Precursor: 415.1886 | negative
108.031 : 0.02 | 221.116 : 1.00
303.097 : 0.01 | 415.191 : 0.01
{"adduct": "[M-H]-", "formula": "C23H24N6O2", "fragments": "221.116 C9H13N6O-", "groups": "amide, benzene ring", "smiles": "CC(C)CC(NC(=O)Cc1ccc(-c2ccccc2)cc1)c1nc(-c2ncn[nH]2)no1", "instrument": "Orbitrap ID-X", "collision_energy": "15% (normalized)"}
